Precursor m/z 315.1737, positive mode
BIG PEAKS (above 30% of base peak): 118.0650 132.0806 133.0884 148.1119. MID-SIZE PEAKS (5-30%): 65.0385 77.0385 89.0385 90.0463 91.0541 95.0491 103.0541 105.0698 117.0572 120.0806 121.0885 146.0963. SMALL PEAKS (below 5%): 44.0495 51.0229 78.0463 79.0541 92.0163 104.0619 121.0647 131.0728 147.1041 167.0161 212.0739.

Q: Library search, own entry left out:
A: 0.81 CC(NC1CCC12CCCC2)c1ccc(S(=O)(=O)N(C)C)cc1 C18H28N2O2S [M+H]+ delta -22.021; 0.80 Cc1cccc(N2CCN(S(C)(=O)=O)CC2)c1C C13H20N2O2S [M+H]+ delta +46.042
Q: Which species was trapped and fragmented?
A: [M+H]+
Q: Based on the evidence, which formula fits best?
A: C15H26N2O3S
Q: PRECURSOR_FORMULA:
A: C15H27N2O3S+
Q: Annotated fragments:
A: 148.1119 C10H14N+, 133.0884 C9H11N+, 132.0806 C9H10N+
Q: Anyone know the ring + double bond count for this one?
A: 4
Q: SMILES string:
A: CC(NCCC(C)(C)O)c1ccc(S(=O)(=O)N(C)C)cc1
Q: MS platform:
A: Orbitrap ID-X, MSn scans merged into one pseudo-MS2
Q: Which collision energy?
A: stepped or merged NCE 20/30/40/60
